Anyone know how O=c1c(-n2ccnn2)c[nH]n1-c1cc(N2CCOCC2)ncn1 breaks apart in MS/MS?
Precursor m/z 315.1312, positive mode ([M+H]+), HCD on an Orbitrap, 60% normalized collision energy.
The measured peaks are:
strong (>30%): 207.088 206.104 180.101 137.071
medium (5-30%): 260.115 233.115 191.093 190.098 179.093 166.098 152.082 150.090 149.082 147.055 135.067 125.071 121.040 120.056 119.061 93.045
